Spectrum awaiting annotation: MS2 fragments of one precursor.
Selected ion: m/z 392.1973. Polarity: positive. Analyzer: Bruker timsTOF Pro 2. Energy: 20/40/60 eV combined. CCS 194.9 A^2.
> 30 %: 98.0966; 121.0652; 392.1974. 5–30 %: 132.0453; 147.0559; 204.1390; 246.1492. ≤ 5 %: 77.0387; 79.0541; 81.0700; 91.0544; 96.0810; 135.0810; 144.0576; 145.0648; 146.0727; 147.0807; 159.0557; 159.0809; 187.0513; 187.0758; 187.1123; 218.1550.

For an [M+H]+ ion, the uncharged species has mass 392.1973 - 1.0073 = 391.1900 Da.
Accurate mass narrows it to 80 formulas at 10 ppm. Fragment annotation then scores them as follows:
C16H25N9OS -0.6 ppm, 100%
C23H25N3O3 +1.1 ppm, 100%
C20H26FN3O4 -1.8 ppm, 100%
Tie-break: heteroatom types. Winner C23H25N3O3 (+1.1 ppm, RDBE 13); runner-up C16H25N9OS needs more element kinds.
Given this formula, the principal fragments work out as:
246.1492 C15H20NO2+, loss of C8H6N2O
204.1390 C13H18NO+, loss of C10H8N2O2
147.0559 C8H7N2O+, loss of C15H19NO2
121.0652 C8H9O+, loss of C15H17N3O2
98.0966 C6H12N+, loss of C17H14N2O3
ID: c1(=O)cnn(CC(=O)N2CCCCCC2c2ccc(OC)cc2)c2ccccc12  FORMULA: C23H25N3O3
